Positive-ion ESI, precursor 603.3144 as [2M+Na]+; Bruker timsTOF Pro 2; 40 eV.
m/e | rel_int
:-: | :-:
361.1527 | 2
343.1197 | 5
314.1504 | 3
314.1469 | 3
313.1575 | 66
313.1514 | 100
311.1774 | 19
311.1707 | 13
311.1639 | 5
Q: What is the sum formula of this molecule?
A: C16H22N2O3
